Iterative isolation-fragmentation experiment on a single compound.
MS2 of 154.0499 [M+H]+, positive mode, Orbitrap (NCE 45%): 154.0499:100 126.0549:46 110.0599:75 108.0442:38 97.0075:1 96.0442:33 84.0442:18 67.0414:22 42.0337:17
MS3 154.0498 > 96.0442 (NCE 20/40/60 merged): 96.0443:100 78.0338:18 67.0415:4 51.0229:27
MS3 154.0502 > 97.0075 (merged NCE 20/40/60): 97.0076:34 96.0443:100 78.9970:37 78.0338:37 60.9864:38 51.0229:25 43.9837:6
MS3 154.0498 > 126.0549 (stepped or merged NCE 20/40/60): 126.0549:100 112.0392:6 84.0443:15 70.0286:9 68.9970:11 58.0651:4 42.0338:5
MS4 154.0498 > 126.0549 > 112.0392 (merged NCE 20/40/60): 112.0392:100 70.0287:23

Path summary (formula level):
C7H8NO3+ -(C2H2O2)-> C5H6NO+
C7H8NO3+ -(CO)-> C6H8NO2+ -(CH2)-> C5H6NO2+
Question: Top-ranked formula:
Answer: C7H7NO3
Question: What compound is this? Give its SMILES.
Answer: O=C(O)c1ccn(C)c(=O)c1
